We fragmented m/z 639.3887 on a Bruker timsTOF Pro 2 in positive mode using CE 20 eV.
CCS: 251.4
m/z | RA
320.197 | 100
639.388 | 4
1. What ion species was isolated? [2M+H]+
2. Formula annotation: C17H25N3O3
